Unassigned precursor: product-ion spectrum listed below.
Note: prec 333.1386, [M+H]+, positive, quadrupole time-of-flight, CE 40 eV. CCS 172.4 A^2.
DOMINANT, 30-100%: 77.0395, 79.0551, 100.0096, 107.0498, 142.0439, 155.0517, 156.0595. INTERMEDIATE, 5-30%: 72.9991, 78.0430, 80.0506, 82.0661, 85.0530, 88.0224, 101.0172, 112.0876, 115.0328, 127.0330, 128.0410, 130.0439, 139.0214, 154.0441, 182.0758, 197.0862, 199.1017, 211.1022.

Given [M+H]+, one obtains M = 333.1386 - 1.0073 = 332.1313 Da.
Within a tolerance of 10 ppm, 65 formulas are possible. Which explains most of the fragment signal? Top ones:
C13H21FN4O3S -1.6 ppm, 71%
C16H20N4O2S +1.9 ppm, 69%
C11H21ClN8S +4.5 ppm, 68%
C9H23ClFN6O2P +6.2 ppm, 59%
C16H20N4O2S and C13H21FN4O3S explain the fragments about equally well. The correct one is C16H20N4O2S (+1.9 ppm, RDBE 9).
Working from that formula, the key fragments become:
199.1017 C8H15N4S+, loss of C8H6O2
156.0595 C6H10N3S+, loss of C10H11NO2
142.0439 C5H8N3S+, loss of C11H13NO2
107.0498 C7H7O+, loss of C9H14N4OS
100.0096 C3H4N2S+, loss of C13H17N2O2
79.0551 C6H7+, loss of C10H14N4O2S
77.0395 C6H5+, loss of C10H16N4O2S; phenyl
It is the C16H20N4O2S compound drawn as CCc1nsc(N2CCN(C(=O)COc3ccccc3)CC2)n1.
